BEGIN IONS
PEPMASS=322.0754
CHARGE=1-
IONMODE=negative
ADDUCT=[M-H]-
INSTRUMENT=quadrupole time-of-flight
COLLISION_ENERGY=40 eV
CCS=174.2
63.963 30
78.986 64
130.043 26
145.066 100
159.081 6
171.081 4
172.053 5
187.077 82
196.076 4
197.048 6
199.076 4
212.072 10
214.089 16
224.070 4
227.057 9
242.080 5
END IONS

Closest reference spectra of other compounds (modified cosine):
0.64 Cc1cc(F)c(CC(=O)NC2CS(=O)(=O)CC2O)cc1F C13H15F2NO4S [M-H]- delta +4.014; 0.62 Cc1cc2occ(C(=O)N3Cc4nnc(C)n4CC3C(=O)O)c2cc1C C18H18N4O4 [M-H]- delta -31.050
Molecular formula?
C15H17NO5S
Ion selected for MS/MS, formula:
C15H16NO5S-
Fragment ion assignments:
242.080 C14H12NO3-, 212.072 C13H10NO2-, 187.077 C12H11O2-, 172.053 C11H8O2-, 145.066 C10H9O-, 130.043 C9H6O-, 78.986 CH3O2S-, 63.963 O2S-
What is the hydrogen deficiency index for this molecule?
8
SMILES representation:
CCc1ccc2occ(C(=O)NC3CS(=O)(=O)CC3O)c2c1
